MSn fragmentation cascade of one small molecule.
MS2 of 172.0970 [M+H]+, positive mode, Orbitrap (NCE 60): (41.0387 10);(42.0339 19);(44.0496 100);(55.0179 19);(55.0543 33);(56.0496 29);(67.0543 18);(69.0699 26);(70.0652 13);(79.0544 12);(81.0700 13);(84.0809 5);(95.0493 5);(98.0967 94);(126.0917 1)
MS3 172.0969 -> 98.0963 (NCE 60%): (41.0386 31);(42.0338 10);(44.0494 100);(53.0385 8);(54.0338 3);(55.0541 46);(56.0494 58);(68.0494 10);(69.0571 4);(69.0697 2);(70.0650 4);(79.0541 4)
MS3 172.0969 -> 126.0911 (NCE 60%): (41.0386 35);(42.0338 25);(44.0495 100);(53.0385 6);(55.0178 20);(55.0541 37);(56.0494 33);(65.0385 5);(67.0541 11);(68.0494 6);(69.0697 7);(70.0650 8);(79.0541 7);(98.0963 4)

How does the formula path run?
C8H14NO3+ -(C2H2O3)-> C6H12N+
C8H14NO3+ -(CH2O2)-> C7H12NO+
Which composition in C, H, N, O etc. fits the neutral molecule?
C8H13NO3
What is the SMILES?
O=C(O)CN1CCCCCC1=O
